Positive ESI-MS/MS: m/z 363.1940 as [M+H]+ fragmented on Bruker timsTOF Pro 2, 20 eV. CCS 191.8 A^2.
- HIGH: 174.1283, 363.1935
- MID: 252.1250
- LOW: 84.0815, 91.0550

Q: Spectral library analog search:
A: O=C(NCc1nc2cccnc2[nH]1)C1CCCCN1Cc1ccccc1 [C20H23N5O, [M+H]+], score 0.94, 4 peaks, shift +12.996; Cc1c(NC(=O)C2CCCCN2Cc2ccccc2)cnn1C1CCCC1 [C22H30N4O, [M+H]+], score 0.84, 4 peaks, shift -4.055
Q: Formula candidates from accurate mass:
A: C14H27ClF4N4 (+1.9 ppm), C12H24ClFN10 (+2.6 ppm), C20H22N6O (+3.4 ppm), C22H31ClS (+8.9 ppm); 54 CHNOPSFCl formulas within 10 ppm
Q: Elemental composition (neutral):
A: C20H22N6O
Q: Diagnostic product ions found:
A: 91.0550 = benzyl/tropylium; 84.0815 = tetrahydropyridinium (piperidine type)
Q: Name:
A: 1-benzyl-N-[1-(pyrimidin-2-yl)-1H-pyrazol-4-yl]piperidine-2-carboxamide
Q: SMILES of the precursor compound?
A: O=C(Nc1cnn(-c2ncccn2)c1)C1CCCCN1Cc1ccccc1
